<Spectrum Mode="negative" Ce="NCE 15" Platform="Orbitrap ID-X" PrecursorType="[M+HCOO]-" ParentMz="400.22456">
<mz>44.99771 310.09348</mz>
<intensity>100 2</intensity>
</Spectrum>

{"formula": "C21H29N3O2", "groups": "alcohol, secondary amine, benzene ring, pyrazole", "smiles": "C1COCCC12CCC(CNCc1cn(-c3ccccc3)nc1C)C2O"}
